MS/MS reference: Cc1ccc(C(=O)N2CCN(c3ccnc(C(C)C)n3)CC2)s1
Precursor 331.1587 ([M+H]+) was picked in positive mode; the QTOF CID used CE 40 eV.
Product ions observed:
mz=70.065, rel=5.2, label=C4H8N+
mz=125.006, rel=100.0, label=C6H5OS+
mz=164.119, rel=8.3, label=C9H14N3+
mz=194.064, rel=59.8, label=C10H12NOS+
mz=196.061, rel=3.8
mz=331.159, rel=13.9, label=C17H23N4OS+
